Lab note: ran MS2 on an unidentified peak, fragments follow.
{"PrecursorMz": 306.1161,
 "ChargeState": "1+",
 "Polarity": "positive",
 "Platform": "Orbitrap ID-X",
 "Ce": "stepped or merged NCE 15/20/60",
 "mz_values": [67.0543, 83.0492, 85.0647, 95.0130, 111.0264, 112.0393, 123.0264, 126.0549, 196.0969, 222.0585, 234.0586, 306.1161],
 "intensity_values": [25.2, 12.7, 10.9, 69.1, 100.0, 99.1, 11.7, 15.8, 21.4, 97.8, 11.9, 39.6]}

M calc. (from [M+H]+): 306.1161 - 1.0073 = 305.1088 Da
Of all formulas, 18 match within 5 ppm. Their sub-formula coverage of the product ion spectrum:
C16H19NO3S +0.8 ppm, 100%
C9H19N7OS2 -1.4 ppm, 57%
C13H20FNO4S -2.9 ppm, 77%
C11H20ClN5OS +3.7 ppm, 71%
C10H20N5O2PS +4.2 ppm, 95%
Assigned: C16H19NO3S; ppm error +0.8; rings + double bonds 8.
Consistent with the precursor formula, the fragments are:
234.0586 C12H12NO2S+, loss of C4H8O
222.0585 C11H12NO2S+, loss of C5H8O
196.0969 C10H14NO3+, loss of C6H6S
126.0549 C6H8NO2+, loss of C10H12OS
112.0393 C5H6NO2+, loss of C11H14OS
111.0264 C6H7S+, loss of C10H13NO3
95.0130 C5H3O2+, loss of C11H17NOS
83.0492 C5H7O+, loss of C11H13NO2S
67.0543 C5H7+, loss of C11H13NO3S
Identified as o1cccc1C(=O)N(CCc1cccs1)C1CCOCC1 (molecular formula C16H19NO3S).
